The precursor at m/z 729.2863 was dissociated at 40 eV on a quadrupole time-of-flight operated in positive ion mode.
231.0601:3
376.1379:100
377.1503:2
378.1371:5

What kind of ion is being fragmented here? [2M+Na]+. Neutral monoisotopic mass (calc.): 353.1488. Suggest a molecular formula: C18H19N5O3. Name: N-[(3-hydroxyoxolan-3-yl)methyl]-5-methyl-1-(quinolin-8-yl)-1H-1,2,3-triazole-4-carboxamide. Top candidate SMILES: Cc1c(C(=O)NCC2(O)CCOC2)nnn1-c1cccc2cccnc12.
